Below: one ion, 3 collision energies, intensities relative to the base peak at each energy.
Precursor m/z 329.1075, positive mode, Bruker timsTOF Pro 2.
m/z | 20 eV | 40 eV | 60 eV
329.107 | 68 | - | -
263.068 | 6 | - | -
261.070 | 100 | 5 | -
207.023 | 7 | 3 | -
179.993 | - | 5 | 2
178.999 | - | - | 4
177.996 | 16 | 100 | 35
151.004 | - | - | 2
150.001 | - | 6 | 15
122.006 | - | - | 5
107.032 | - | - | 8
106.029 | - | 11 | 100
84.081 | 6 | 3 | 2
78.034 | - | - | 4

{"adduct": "[M+H]+", "fragments": "261.070 C13H13N2O2S+, 177.996 C8H4NO2S+, 150.001 C7H4NOS+", "formula": "C16H16N4O2S", "smiles": "O=C(c1csc(-c2ccco2)n1)N1CCCC(n2cccn2)C1"}
